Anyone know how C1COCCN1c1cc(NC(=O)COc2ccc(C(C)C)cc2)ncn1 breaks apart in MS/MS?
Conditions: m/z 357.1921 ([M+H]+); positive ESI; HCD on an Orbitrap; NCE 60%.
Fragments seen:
<peaks>
(221.1034, 91) C10H13N4O2+
(193.1083, 84) C9H13N4O+
(191.0926, 93) C9H11N4O+
(181.1082, 89) C8H13N4O+
(180.1004, 100) C8H12N4O+
(149.0819, 40) C7H9N4+
(135.0662, 35) C6H7N4+
(123.0787, 33) C6H9N3+
</peaks>
